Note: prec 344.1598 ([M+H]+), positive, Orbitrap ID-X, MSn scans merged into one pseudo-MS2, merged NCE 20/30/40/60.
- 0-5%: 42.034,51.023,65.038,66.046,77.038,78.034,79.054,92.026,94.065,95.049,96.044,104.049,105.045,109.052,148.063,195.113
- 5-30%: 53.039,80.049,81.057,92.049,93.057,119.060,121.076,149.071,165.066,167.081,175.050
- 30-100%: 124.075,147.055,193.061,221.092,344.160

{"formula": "C18H21N3O4", "smiles": "C(=O)(OCC)c1cc(NC(=O)Nc2cccc(OC)c2)c(C)nc1C"}
